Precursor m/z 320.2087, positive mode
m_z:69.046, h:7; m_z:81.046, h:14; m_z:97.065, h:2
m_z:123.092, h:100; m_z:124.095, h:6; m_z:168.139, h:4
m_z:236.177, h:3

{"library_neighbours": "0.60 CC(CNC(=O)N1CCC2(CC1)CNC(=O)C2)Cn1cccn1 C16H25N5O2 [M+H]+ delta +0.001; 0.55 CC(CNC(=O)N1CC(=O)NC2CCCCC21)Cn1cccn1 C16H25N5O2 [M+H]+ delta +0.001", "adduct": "[M+H]+", "formula": "C16H25N5O2", "fragments": "123.092 C7H11N2+; 81.046 C4H5N2+; 69.046 C3H5N2+", "smiles": "Cc1noc(C(NC(C)CCn2cccn2)C2CCOCC2)n1", "instrument": "Bruker timsTOF Pro 2", "collision_energy": "40 eV", "ccs": "174.1"}
